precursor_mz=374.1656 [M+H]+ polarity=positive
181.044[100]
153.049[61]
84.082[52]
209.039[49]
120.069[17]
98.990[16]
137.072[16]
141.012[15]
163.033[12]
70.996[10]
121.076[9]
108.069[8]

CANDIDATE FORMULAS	C14H26ClF2N3O4 (+0.9 ppm), C18H23N5O2S (+2.9 ppm), C11H24FN5O8 (-6.9 ppm), C16H22F3N5S (+9.4 ppm), C19H26ClF2NO2 (-9.9 ppm); 75 CHNOPSFCl formulas within 10 ppm
FORMULA	C18H23N5O2S
FRAGMENTS	181.044 C8H9N2OS+, 153.049 C7H9N2S+, 141.012 C5H5N2OS+, 120.069 C7H8N2+, 84.082 C5H10N+
DIAGNOSTIC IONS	84.082 = tetrahydropyridinium (piperidine type)
SMILES	Cc1cnn(C2CCCN(C(=O)Cc3csc(N4CCCC4=O)n3)C2)c1
INSTRUMENT	Bruker timsTOF Pro 2
COLLISION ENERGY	60 eV
CCS	186.6
